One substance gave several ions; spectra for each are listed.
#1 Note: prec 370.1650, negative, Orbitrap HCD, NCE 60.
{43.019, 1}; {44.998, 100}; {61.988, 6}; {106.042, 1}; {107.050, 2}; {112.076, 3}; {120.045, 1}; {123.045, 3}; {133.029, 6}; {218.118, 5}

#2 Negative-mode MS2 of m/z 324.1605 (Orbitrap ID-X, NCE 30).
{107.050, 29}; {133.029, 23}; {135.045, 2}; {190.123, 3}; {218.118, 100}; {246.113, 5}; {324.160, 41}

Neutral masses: 325.1668 from 370.1650 as [M+HCOO]-, 325.1678 from 324.1605 as [M-H]-.
Formula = C20H23NO3
Fragments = from the [M+HCOO]- precursor, 218.118 C13H16NO2-, 133.029 C8H5O2-, 112.076 C6H10NO-
Smiles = O=C(Cc1ccc(O)cc1)N1CCCC1CC(O)c1ccccc1
